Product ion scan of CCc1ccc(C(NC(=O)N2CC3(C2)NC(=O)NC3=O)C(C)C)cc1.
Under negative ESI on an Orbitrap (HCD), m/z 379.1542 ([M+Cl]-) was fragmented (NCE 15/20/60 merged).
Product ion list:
big peaks (>30%): m/z 343.1773 [C18H23N4O3-]; 140.0459 [C5H6N3O2-]; 111.0194 [C4H3N2O2-]
mid-size peaks (5-30%): m/z 41.9980 [CNO-]
small peaks (<5%): m/z 44.9976
